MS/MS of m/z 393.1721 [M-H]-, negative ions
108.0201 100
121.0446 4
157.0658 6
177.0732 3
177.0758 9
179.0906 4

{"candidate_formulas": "C22H23FN4O2 (-2.9 ppm), C18H31FO6S (-8.0 ppm), C13H28ClN8O2P (+8.2 ppm); 101 CHNOPSFCl formulas within 10 ppm", "formula": "C22H23FN4O2", "fragments": "157.0658 C11H9O-; 121.0446 C8H6F-; 108.0201 C4H2N3O-", "smiles": "O=C(Nc1ccn(CCc2ccncc2)n1)C1(c2ccc(F)cc2)CCOCC1", "instrument": "Bruker timsTOF Pro 2", "collision_energy": "60 eV", "ccs": "200.2"}
